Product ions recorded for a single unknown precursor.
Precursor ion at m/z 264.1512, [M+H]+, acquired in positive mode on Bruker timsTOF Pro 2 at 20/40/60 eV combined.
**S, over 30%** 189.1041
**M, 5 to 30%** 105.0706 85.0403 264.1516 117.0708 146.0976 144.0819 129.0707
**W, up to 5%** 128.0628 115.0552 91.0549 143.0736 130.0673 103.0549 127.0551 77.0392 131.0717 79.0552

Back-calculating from [M+H]+, 264.1512 - 1.0073 yields a neutral mass of 263.1439 Da.
Taking C14H18FN3O from the 10 candidates at 10 ppm (+2.0 ppm error, RDBE 7).
Assign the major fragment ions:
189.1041 C11H13N2O+, loss of C3H6FN
144.0819 C7H11FNO+, loss of C7H8N2
128.0628 C5H7FN3+, loss of C9H12O
85.0403 C3H5N2O+, loss of C11H14FN
Rough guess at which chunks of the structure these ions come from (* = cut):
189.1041 *C(=O)NCC1Cc2ccccc2CN1
Taken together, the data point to O=C(NCC1Cc2ccccc2CN1)N1CC(F)C1 (C14H18FN3O).
